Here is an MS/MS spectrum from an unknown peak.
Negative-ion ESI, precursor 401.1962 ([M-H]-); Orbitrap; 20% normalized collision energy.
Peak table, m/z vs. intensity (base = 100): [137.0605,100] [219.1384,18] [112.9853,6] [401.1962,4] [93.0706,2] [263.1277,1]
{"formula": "C23H30O6", "class": "Fatty Acyls / Fatty acid esters", "name": "Ustusoic acid B", "smiles": "CC=CC=CC=CC(=O)OC1C=C(C=O)C(O)(C(=O)O)C2(C)CCCC(C)(C)C12", "reported_from": "Aspergillus ustus"}
